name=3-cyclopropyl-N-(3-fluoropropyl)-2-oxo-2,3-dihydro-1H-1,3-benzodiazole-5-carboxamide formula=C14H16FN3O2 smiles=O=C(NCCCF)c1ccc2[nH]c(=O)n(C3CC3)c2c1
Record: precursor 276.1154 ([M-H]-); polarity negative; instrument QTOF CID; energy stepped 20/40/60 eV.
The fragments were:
MZ=276.1158|INT=100
MZ=144.0330|INT=21
MZ=228.0784|INT=18
MZ=145.0409|INT=15
MZ=248.0844|INT=11
MZ=235.0767|INT=11
MZ=132.0330|INT=11
MZ=256.1101|INT=10
Ion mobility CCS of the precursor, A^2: 170.6
